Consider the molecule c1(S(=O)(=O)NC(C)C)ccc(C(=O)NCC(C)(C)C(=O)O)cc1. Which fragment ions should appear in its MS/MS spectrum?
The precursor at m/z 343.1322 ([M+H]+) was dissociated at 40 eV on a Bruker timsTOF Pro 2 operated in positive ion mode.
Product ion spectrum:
77.0391:0.03 [C6H5+]
105.0343:0.27 [C7H5O+]
120.0452:0.11 [C7H6NO+]
121.0293:0.16
162.0922:0.48 [C10H12NO+]
184.0073:0.15 [C7H6NO3S+]
226.0540:1.00 [C10H12NO3S+]
228.0518:0.07
